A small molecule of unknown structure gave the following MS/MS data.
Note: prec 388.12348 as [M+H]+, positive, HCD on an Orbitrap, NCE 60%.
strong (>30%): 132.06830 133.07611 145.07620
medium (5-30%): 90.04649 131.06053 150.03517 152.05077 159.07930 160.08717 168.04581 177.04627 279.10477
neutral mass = 387.1165
precursor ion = C18H19FN5O2S+
fragments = 279.10477 C16H12FN4+; 160.08717 C9H10N3+
formula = C18H18FN5O2S
rdbe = 12
groups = methoxy; aniline nitrogen; benzene ring; aryl fluoride
smiles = COc1cc(F)ccc1-c1ncnc(Nc2cccc(CS(C)(=N)=O)c2)n1
name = Atuveciclib
